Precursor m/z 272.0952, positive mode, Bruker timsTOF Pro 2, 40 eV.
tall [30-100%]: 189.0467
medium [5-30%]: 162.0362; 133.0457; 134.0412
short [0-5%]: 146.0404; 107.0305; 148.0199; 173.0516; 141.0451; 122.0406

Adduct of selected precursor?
[M+H]+
MolecularFormula:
C13H10FN5O
Precursor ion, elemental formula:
C13H11FN5O+
Label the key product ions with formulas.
189.0467 C10H6FN2O+
What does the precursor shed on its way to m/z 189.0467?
C3H5N3
Suggested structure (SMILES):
O=C(Nc1cn[nH]c1)c1c[nH]nc1-c1ccccc1F
